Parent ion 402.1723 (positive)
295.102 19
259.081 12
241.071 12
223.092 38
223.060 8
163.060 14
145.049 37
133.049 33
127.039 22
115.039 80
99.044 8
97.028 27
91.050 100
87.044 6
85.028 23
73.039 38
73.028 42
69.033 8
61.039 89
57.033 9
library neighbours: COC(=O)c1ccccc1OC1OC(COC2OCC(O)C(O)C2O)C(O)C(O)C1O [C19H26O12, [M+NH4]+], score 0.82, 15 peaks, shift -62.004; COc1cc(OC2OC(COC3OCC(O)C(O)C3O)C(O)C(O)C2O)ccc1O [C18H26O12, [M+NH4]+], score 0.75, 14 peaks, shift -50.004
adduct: [M+NH4]+
neutral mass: 384.1380
formula: C13H24N2O11
fragments: 115.039 C5H7O3+; 91.050 C2H7N2O2+; 61.039 CH5N2O+
class: Organic oxygen compounds / Organooxygen compounds
np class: Alkaloids; Pseudoalkaloids; Azo and Azoxy alkaloids
groups: alcohol; glycoside
smiles: C[N+]([O-])=NCOC1OC(COC2OCC(O)C(O)C2O)C(O)C(O)C1O
name: Macrozamin
main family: Zamiaceae
instrument: Orbitrap ID-X
collision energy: 20% (normalized)
